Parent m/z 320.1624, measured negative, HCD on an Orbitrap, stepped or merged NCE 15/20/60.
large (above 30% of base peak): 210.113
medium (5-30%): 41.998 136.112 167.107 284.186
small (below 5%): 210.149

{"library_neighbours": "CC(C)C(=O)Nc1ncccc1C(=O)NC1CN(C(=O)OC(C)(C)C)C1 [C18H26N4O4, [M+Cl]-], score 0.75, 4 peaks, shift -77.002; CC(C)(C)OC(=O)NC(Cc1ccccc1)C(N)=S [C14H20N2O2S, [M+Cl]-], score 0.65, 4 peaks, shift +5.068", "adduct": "[M+Cl]-", "formula": "C15H27NO4", "fragments": "284.186 C15H26NO4-; 210.113 C11H16NO3-; 167.107 C10H15O2-; 136.112 C9H14N-; 41.998 CNO-", "neutral_losses": "ClH (hydrogen chloride) to 284.186", "diagnostic_ions": "41.998 = cyanate", "smiles": "CC(C)(C)OC(=O)NC(CCC1CCCCC1)C(=O)O"}
